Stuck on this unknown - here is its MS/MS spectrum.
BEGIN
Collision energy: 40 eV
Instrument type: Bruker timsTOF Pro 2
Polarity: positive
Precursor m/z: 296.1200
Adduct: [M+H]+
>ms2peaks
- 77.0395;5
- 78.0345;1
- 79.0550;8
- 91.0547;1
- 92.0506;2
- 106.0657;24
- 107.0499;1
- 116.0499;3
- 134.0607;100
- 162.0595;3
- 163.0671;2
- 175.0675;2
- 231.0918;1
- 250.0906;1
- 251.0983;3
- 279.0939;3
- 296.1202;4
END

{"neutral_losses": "H3N (ammonia) to 279.0939", "formula": "C17H14FN3O", "smiles": "C(N)(=O)c1cccc(CNc2ccnc3c(F)cccc23)c1", "name": "3-{[(8-fluoroquinolin-4-yl)amino]methyl}benzamide"}
